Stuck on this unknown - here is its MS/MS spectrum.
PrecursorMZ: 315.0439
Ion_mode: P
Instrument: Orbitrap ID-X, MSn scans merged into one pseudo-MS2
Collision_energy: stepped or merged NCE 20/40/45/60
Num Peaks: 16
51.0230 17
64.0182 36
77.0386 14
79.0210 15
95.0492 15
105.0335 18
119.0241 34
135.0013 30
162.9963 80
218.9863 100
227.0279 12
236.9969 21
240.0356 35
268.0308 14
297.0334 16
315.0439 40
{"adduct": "[M+H]+", "neutral_losses": "C6H6 (benzene) to 236.9969", "formula": "C15H10N2O4S", "smiles": "Nc1c(C(=O)c2ccccc2)sc2[nH]c(=O)c(C(=O)O)cc12"}
